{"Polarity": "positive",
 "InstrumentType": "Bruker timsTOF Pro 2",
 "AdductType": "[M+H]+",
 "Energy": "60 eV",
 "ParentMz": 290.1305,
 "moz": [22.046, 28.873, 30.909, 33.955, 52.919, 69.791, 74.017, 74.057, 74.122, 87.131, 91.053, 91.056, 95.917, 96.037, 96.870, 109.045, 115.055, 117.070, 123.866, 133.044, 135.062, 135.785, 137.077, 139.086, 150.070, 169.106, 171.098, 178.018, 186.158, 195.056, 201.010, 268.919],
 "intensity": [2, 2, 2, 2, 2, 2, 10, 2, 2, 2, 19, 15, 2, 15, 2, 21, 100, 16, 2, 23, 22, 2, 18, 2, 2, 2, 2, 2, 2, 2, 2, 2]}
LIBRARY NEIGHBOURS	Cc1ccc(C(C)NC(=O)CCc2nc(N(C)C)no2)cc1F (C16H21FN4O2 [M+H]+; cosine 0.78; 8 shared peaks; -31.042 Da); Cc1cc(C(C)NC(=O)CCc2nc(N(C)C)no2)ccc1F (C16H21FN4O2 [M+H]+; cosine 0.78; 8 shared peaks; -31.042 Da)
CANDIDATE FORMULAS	C15H16FN3O2 (+2.0 ppm), C13H21FNO3P (-3.8 ppm), C10H17ClFN7 (+4.9 ppm), C8H21F2N5S2 (+8.9 ppm); 25 CHNOPSFCl formulas within 10 ppm
FORMULA	C15H16FN3O2
DIAGNOSTIC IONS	109.045 = fluorobenzyl, 91.053 = benzyl/tropylium
SMILES	Cc1cc(F)ccc1C(C)NC(=O)c1nc(C2CC2)no1
